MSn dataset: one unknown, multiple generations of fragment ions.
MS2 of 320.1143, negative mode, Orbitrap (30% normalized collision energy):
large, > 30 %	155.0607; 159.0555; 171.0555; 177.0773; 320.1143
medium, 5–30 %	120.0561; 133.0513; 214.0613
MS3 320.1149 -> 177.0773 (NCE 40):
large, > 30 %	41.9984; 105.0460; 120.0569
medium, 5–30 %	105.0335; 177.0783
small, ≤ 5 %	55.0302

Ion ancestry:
C17H14N5O2- -(C9H5NO)-> C8H9N4O-
Q: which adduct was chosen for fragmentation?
[M-H]-
So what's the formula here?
C17H15N5O2
What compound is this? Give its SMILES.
Cn1cccc1-c1noc(CNC(=O)c2ccc3[nH]ccc3c2)n1
